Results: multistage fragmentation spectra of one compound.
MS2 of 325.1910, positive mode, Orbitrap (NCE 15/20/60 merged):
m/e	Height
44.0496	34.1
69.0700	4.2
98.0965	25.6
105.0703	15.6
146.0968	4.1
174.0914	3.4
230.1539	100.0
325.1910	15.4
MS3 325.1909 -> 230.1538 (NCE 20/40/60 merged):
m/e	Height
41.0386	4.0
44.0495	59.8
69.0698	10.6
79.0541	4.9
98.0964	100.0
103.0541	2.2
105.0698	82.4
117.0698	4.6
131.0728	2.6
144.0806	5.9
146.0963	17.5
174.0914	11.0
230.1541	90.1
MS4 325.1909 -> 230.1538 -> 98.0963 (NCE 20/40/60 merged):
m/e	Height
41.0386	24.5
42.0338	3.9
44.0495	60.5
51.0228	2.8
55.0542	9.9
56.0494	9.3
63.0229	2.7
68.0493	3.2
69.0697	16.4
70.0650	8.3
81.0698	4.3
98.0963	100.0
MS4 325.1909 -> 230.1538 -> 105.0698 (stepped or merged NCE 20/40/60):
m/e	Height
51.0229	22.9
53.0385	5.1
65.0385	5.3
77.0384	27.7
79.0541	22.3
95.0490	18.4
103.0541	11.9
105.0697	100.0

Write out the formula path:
C20H25N2O2+ -(C5H5NO)-> C15H20NO+ -(C9H8O)-> C6H12N+
C20H25N2O2+ -(C5H5NO)-> C15H20NO+ -(C7H11NO)-> C8H9+
1. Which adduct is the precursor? [M+H]+
2. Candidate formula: C20H24N2O2
3. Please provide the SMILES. Cc1cccc(CC(=O)N2CCCC(COc3ccncc3)C2)c1
